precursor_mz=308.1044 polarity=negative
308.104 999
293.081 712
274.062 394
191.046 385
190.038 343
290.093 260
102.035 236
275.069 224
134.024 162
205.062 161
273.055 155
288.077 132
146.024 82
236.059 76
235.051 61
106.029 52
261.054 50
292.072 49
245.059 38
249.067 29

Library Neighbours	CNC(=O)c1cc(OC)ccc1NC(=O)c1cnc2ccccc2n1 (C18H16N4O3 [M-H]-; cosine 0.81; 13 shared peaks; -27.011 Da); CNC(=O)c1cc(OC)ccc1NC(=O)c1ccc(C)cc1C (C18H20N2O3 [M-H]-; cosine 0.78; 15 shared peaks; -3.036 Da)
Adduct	[M-H]-
Neutral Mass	309.1113
Formula	C17H15N3O3
Precursor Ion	C17H14N3O3-
Fragments	293.081 C16H11N3O3-, 274.062 C16H8N3O2-, 191.046 C9H7N2O3-
Smiles	CNC(=O)c1cc(OC)ccc1NC(=O)c1ccc(C#N)cc1
Instrument	Bruker timsTOF Pro 2
Collision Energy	20/40/60 eV combined
Ccs	174.0
